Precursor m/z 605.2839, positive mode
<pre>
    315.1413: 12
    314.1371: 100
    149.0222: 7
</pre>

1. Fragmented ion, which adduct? [2M+Na]+
2. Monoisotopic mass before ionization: 291.1471
3. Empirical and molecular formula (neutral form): C16H21NO4
4. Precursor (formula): C32H42N2NaO8+
5. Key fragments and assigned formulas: 314.1371 C16H21NNaO4+, 149.0222 C8H5O3+
6. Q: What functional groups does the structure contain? carboxylic acid; amide; furan
7. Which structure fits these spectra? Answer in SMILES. CC1(C)Cc2occc2CN(C(=O)C2CC(C(=O)O)C2)C1
8. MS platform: Bruker timsTOF Pro 2
9. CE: 60 eV
10. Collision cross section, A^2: 239.8
